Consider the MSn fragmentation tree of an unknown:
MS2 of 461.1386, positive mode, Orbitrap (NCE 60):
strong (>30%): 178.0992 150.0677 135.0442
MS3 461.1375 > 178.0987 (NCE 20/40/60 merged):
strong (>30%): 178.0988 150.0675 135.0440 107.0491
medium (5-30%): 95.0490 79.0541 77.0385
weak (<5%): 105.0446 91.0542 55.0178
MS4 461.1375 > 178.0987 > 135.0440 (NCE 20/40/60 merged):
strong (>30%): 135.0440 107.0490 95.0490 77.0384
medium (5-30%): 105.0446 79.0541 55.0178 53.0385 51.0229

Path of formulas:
C22H25N2O7S+ -(C11H11N2O5S)-> C11H14O2+ -(C3H7)-> C8H7O2+
Adduct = [M+H]+
Formula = C22H24N2O7S
Name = Apremilast
Smiles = CCOc1cc(C(CS(C)(=O)=O)N2C(=O)c3cccc(NC(C)=O)c3C2=O)ccc1OC
